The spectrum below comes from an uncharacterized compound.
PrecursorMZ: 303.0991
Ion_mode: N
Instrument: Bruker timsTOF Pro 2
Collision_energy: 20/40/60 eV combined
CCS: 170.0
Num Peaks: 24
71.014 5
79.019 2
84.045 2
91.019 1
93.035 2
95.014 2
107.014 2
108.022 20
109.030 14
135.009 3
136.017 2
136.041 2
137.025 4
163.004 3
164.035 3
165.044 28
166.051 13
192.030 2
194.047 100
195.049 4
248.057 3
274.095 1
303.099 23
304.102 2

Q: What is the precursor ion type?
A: [M-H]-
Q: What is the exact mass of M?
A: 304.1059
Q: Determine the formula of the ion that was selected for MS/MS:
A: C15H15N2O5-
Q: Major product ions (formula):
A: 194.047 C9H8NO4-, 109.030 C6H5O2-, 108.022 C6H4O2-
Q: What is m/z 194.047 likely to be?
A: C9H8NO4-
Q: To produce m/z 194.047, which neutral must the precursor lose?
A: C6H7NO
Q: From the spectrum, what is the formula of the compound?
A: C15H16N2O5
Q: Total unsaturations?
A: 9
Q: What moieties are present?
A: amide, phenol, benzene ring
Q: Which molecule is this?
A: N-[(3-ethyl-1,2-oxazol-4-yl)methyl]-6-hydroxy-N-methyl-1,3-dioxaindane-5-carboxamide
Q: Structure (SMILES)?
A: CCc1nocc1CN(C)C(=O)c1cc2c(cc1O)OCO2
